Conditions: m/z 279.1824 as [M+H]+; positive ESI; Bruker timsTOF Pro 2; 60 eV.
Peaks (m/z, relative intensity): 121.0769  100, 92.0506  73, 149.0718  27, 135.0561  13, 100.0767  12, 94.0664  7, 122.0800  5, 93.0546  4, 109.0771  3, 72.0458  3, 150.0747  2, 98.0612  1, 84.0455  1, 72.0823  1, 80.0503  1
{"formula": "C14H22N4O2", "name": "N-ethyl-3-[methyl({[(5-methylpyridin-2-yl)carbamoyl]methyl})amino]propanamide", "smiles": "c1cc(NC(=O)CN(C)CCC(=O)NCC)ncc1C"}
